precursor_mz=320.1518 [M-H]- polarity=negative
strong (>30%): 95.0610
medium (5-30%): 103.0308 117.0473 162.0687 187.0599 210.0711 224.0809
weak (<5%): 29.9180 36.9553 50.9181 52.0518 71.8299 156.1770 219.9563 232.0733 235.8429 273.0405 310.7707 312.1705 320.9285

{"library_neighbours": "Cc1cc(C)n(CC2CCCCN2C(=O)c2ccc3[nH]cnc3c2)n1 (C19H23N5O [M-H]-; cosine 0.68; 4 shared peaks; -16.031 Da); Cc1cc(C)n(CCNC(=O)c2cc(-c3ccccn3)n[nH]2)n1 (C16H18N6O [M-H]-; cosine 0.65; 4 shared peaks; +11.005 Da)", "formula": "C18H19N5O", "precursor_ion": "C18H18N5O-", "fragments": "210.0711 C12H8N3O-; 103.0308 C6H3N2-; 95.0610 C5H7N2-", "rdbe": "12", "smiles": "Cc1cc(C(=O)Nc2cc(C3CC3)nn2-c2ccccc2)n(C)n1", "instrument": "Bruker timsTOF Pro 2", "collision_energy": "60 eV", "ccs": "185.3"}
